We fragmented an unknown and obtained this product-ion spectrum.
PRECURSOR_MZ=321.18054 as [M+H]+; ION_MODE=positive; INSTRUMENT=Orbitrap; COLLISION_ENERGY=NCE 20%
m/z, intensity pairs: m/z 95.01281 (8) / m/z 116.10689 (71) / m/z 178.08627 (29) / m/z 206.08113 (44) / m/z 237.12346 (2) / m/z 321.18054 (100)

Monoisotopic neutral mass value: 320.1736. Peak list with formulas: 206.08113 C11H12NO3+, 178.08627 C10H12NO2+, 116.10689 C6H14NO+. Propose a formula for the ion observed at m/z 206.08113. C11H12NO3+. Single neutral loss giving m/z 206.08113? C6H13NO. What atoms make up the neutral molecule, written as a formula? C17H24N2O4. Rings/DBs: 7. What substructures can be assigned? amide; piperidine; furan. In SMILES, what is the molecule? CN(CC1CCCO1)C(=O)C1CCN(C(=O)c2ccoc2)CC1.
